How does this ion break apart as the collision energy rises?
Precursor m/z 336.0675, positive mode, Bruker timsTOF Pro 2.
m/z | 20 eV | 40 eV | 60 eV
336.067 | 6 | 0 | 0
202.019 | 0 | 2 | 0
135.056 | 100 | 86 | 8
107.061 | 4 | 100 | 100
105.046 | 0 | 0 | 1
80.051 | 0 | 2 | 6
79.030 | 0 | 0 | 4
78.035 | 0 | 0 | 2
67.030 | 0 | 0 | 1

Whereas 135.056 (C7H7N2O+) is the most intense fragment under gentle conditions, 107.061 (C6H7N2+) prevails under harsh ones.
ADDUCT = [M+H]+
FORMULA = C16H15Cl2N3O
SMILES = O=C(CCc1ncccn1)N1CCc2c(Cl)cc(Cl)cc2C1
NAME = 1-(5,7-dichloro-1,2,3,4-tetrahydroisoquinolin-2-yl)-3-(pyrimidin-2-yl)propan-1-one
